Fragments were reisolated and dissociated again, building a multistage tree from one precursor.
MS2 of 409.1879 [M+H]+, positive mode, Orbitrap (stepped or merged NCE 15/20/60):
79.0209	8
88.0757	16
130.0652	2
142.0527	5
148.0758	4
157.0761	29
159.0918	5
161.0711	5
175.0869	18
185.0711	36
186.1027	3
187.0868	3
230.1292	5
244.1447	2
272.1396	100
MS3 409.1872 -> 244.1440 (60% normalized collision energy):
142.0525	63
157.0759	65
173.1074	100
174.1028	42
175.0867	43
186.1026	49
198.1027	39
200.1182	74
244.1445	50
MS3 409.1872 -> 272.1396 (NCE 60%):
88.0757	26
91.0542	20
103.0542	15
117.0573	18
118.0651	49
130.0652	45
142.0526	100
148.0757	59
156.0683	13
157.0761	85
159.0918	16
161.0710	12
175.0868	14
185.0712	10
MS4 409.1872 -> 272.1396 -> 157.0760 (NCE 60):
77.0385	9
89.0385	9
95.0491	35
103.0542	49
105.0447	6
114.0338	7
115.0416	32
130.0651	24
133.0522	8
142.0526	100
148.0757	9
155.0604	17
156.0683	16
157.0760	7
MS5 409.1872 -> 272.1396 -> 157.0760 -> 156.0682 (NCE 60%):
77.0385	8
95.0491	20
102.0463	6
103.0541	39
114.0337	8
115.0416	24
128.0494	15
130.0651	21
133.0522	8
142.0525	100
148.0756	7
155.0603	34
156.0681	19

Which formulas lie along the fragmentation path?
C22H25N4O4+ -(C8H7NO3)-> C14H18N3O+
C22H25N4O4+ -(C7H7NO2)-> C15H18N3O2+ -(C5H9NO2)-> C10H9N2+ -(H)-> C10H8N2+
1. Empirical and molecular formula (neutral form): C22H24N4O4
2. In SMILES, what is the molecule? Cc1cc(C(C)Nc2ccccc2C(=O)O)c2nc(N3CCOCC3)cc(=O)n2c1
